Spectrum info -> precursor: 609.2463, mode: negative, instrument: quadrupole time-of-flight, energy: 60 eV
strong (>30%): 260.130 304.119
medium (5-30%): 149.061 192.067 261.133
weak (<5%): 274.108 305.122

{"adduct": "[2M-H]-", "formula": "C16H19NO5", "smiles": "CC1(C(=O)O)CCN(C(=O)c2ccc3c(c2)OCCCO3)C1"}
